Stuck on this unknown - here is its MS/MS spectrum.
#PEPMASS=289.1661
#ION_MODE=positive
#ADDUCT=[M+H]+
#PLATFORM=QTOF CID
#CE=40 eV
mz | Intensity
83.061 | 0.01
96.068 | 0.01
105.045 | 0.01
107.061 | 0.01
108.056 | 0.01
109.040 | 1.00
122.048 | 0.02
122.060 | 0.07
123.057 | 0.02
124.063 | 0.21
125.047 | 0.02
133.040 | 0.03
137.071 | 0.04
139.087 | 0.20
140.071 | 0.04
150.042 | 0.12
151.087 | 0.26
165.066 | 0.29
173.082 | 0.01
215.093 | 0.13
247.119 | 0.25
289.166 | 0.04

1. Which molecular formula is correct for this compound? C15H20N4O2
2. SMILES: COc1ccc(NC(=O)c2cnn(C(C)C)c2C)c(C)n1
